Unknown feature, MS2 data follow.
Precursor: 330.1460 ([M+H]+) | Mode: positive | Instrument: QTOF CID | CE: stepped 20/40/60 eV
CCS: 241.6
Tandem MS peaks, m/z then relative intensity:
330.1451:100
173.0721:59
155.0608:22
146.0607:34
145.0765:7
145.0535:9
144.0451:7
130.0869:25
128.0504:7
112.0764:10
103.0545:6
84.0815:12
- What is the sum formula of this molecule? C17H19N3O4
- Can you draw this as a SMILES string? Cn1nc(CC(=O)N2CCC(C)(C(=O)O)C2)c2ccccc2c1=O
- Exam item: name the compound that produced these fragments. 3-methyl-1-[2-(3-methyl-4-oxo-3,4-dihydrophthalazin-1-yl)acetyl]pyrrolidine-3-carboxylic acid
